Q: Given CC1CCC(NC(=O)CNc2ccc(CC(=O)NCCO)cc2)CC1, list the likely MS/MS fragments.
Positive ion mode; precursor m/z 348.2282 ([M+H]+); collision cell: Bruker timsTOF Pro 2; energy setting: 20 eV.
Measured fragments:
97.1015[3%] <C7H13+>, 114.1277[47%] <C7H16N+>, 146.0602[9%] <C9H8NO+>, 163.0863[3%] <C9H11N2O+>, 191.0822[4%] <C10H11N2O2+>, 207.1135[82%] <C11H15N2O2+>, 252.1342[22%] <C12H18N3O3+>, 259.1808[72%] <C16H23N2O+>, 287.1755[52%] <C17H23N2O2+>, 305.1847[7%] <C17H25N2O3+>, 348.2287[100%] <C19H30N3O3+>
Ion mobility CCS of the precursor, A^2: 200.7
